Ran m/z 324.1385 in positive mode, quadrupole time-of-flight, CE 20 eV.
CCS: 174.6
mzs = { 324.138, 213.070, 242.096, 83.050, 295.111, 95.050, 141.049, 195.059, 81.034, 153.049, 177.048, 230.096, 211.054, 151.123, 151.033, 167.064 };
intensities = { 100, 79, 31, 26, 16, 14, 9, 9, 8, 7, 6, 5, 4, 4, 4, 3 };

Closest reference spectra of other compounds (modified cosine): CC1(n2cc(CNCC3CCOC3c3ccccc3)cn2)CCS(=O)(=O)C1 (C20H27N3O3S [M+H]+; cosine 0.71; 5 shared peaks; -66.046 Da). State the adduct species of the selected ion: [M+H]+. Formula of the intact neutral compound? C15H21N3O3S. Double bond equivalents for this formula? 7. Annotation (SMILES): Cn1cc(S(=O)(=O)NCCc2ccco2)c(C2CCCC2)n1.
